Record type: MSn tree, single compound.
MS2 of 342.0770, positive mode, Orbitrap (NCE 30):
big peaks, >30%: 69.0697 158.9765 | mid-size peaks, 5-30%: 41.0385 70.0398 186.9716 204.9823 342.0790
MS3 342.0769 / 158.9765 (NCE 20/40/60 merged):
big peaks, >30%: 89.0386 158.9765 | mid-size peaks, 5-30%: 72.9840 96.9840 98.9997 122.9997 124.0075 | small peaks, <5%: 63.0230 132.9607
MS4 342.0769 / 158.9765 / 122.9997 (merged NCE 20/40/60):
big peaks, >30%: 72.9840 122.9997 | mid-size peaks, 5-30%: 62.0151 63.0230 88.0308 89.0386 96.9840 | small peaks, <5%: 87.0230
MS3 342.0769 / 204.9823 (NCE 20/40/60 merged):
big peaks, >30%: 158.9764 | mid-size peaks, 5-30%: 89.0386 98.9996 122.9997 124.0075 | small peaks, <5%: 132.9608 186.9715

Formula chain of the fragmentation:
C15H18Cl2N3O2+, minus C8H13N3O2 gives C7H5Cl2+, minus ClH gives C7H4Cl+
C15H18Cl2N3O2+, minus C7H11N3 gives C8H7Cl2O2+
Question: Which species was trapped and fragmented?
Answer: [M+H]+
Question: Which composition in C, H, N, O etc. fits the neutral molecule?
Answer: C15H17Cl2N3O2
Question: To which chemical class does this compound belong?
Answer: Benzenoids > Benzene and substituted derivatives > Halobenzenes
Question: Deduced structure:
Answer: c1(Cl)ccc(C2(Cn3cncn3)OCC(CCC)O2)c(Cl)c1
Question: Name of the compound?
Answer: Propiconazole
